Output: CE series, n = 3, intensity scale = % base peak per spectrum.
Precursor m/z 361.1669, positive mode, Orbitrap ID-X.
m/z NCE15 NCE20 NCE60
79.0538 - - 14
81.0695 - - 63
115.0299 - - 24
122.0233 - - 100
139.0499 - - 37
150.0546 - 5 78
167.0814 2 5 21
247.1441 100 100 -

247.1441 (C14H19N2O2+) rules the low-energy spectrum, and 122.0233 (C6H4NO2+) rules the high-energy one.
1. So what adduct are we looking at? [M+H]+
2. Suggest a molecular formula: C18H21FN4O3
3. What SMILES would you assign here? CCOc1ccc(C(=O)NC2CCC(Oc3ncc(F)cn3)CC2)cn1
